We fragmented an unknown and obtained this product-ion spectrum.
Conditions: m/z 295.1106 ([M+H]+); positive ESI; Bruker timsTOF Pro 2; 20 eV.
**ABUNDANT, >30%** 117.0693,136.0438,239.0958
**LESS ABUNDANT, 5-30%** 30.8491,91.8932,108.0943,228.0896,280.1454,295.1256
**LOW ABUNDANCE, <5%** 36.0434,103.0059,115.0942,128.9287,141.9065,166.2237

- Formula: C14H18N2O3S
- Can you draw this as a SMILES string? O=C(NC1CCS(=O)(=O)C1)NC1CCc2ccccc21
